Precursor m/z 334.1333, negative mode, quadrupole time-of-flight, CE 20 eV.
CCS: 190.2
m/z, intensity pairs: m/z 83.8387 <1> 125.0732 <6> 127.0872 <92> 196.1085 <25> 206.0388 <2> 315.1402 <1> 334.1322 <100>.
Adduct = [M-H]-
Formula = C17H22ClN3O2
Fragments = 196.1085 C9H14N3O2-, 127.0872 C6H11N2O-, 125.0732 C6H9N2O-
Smiles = N1(C(=O)NC2CC(c3ccc(Cl)cc3)C2)CCN(CC)C(=O)C1
